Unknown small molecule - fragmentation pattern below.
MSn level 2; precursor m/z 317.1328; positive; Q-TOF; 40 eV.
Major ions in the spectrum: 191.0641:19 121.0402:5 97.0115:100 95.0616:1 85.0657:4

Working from [M+H]+: M = 317.1328 - 1.0073 = 316.1255 Da.
52 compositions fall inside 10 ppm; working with C17H20N2O2S (+3.1 ppm; RDBE 9).
Peak-by-peak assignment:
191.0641 C10H11N2S+, loss of C7H10O2
121.0402 C6H5N2O+, loss of C11H16OS
97.0115 C5H5S+, loss of C12H16N2O2
85.0657 C5H9O+, loss of C12H12N2OS
Which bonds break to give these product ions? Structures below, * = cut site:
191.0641 *N(Cc1ccsc1)c1cccnc1
121.0402 *C(=O)N(*)c1cccnc1
97.0115 *Cc1ccsc1
85.0657 *C1CCCCO1
Compound: O=C(CC1CCCCO1)N(Cc1ccsc1)c1cccnc1; Formula: C17H20N2O2S
